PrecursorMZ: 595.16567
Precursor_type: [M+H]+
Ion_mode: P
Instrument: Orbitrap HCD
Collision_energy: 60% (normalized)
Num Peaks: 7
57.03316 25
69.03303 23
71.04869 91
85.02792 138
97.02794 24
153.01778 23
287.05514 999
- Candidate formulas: C16H34F3N4O12PS (0.0 ppm), C27H30O15 (-0.1 ppm), C30H28F2N4O3S2 (+2.2 ppm), C21H32F2O17 (-4.0 ppm), C18H32F5N2O12P (-4.9 ppm); 449 CHNOPSFCl formulas within 5 ppm
- Elemental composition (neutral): C27H30O15
- Formula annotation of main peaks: 287.05514 C15H11O6+; 85.02792 C4H5O2+; 71.04869 C4H7O+
- Total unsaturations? 13
- What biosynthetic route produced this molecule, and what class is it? Shikimates and Phenylpropanoids; Flavonoids
- Molecular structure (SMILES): CC1OC(OC2C(Oc3c(-c4ccc(O)cc4)oc4cc(O)cc(O)c4c3=O)OC(CO)C(O)C2O)C(O)C(O)C1O
- What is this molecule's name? Kaempferol-3-glucorhamnoside
